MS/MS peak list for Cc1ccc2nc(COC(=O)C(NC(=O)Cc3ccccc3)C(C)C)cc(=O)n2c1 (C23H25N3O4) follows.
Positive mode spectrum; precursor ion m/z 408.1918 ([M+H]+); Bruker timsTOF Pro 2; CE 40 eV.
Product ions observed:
**S, >30%** 72.082	191.082
**M, 5-30%** 91.055	145.077	173.072	190.123
CCS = 196.6
